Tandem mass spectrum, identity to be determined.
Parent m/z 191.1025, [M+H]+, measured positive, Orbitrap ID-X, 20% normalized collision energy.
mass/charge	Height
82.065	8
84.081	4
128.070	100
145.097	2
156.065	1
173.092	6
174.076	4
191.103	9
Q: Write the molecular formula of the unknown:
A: C7H14N2O4
Q: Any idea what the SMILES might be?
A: NC(CCCC(N)C(=O)O)C(=O)O
Q: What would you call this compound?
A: 2,6-Diaminopimelic acid
Q: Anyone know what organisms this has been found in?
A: Escherichia coli, Streptomyces sundarbansensis, Streptomyces koyangensis, Streptomyces indicus, among others
